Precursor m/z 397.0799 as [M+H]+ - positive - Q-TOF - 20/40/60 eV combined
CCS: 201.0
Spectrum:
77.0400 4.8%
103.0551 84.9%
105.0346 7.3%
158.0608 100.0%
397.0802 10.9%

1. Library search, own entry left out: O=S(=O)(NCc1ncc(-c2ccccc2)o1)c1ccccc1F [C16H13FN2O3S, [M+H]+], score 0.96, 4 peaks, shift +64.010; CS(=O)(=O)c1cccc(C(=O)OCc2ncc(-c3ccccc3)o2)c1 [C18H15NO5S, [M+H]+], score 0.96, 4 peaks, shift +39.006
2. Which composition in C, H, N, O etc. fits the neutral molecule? C19H16N4O2S2
3. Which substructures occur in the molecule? methoxy, aniline nitrogen, thioether, benzene ring
4. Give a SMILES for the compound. COc1cccc(Nc2nnc(SCc3ncc(-c4ccccc4)o3)s2)c1
